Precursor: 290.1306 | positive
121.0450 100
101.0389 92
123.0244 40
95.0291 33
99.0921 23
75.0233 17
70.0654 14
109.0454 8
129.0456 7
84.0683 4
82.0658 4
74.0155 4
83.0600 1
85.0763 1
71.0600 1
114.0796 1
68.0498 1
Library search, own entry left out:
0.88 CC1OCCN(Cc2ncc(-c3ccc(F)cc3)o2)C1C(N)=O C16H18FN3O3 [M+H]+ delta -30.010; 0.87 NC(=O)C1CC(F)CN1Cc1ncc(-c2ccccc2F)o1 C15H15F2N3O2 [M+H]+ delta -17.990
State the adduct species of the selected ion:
[M+H]+
Formula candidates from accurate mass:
C17H20ClNO (-0.1 ppm), C7H18ClF2N7O (+1.3 ppm), C15H16FN3O2 (+2.3 ppm); 25 CHNOPSFCl formulas within 10 ppm
Candidate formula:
C15H16FN3O2
Which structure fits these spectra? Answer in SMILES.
CC1C(=O)NCCN1Cc1ncc(-c2cccc(F)c2)o1
Instrument:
Bruker timsTOF Pro 2
CE:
60 eV
CCS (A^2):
171.9
